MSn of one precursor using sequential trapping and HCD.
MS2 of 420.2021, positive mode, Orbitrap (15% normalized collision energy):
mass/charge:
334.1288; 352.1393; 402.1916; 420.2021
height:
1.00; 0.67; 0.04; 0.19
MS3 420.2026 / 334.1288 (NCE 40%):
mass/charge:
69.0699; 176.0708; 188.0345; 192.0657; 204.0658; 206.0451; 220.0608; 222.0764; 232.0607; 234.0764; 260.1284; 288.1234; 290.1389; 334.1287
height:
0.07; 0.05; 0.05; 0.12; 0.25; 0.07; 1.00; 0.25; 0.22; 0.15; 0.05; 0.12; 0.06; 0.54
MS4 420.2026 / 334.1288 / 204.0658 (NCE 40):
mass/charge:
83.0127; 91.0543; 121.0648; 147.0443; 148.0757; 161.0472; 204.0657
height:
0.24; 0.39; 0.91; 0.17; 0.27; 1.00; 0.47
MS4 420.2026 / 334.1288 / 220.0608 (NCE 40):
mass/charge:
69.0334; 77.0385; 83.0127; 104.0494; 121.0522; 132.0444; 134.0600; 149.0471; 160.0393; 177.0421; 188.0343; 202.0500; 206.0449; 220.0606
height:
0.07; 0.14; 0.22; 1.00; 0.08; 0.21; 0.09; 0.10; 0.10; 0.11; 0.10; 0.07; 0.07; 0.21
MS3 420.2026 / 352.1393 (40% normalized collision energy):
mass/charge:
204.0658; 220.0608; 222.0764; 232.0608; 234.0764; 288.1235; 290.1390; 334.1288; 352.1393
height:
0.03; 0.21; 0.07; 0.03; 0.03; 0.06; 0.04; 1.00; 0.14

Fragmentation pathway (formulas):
C22H30NO7+, minus C5H10O gives C17H20NO6+, minus C6H10O3 gives C11H10NO3+
C22H30NO7+, minus C5H10O gives C17H20NO6+, minus C6H10O2 gives C11H10NO4+
C22H30NO7+, minus C5H8 gives C17H22NO7+
- State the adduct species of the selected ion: [M+H]+
- Proposed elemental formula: C22H29NO7
- What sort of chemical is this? Amino acids, peptides, and analogues
- 2D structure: CCC(C)C(C(=O)O)N1Cc2c(OCC=C(C)C)c(C)c(OC)c(C(=O)O)c2C1=O
